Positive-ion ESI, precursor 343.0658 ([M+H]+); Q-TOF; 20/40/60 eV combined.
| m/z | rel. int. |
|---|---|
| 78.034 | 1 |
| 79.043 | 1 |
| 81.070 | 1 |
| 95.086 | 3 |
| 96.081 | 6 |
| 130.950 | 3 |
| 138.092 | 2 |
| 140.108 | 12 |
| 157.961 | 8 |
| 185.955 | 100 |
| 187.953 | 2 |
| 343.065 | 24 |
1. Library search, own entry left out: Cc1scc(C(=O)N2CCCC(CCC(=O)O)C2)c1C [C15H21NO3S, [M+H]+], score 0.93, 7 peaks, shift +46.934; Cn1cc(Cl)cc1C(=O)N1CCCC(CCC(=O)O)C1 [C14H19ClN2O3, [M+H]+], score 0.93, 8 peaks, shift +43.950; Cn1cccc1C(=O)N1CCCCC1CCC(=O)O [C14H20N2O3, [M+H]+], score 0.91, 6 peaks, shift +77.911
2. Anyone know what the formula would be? C14H19BrN2O3
3. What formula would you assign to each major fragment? 185.955 C6H5BrNO+, 157.961 C5H5BrN+, 140.108 C8H14NO+, 96.081 C6H10N+
4. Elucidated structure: Cn1cc(Br)cc1C(=O)N1CCCC(CCC(=O)O)C1
